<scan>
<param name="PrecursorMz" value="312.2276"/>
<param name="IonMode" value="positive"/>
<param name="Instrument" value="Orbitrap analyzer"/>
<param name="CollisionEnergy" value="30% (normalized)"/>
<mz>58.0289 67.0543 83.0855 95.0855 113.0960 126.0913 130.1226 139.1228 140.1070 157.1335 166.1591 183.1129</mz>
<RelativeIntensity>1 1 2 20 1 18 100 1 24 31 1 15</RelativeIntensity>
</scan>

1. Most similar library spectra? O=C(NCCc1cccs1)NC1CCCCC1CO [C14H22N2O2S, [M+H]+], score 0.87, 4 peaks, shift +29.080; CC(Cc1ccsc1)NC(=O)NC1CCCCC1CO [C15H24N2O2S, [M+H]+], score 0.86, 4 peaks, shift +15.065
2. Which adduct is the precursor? [M+H]+
3. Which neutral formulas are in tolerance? C11H30ClN7O (+0.9 ppm), C14H31F2N3S (-1.1 ppm), C10H30N7O2P (+1.5 ppm), C16H29N3O3 (-1.8 ppm), C16H32ClF2N (+3.8 ppm); 7 CHNOPSFCl formulas within 5 ppm
4. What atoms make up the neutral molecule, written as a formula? C16H29N3O3
5. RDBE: 4
6. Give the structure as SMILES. O=C(NC)C1CCC(NC(=O)NC2CCCCC2CO)CC1
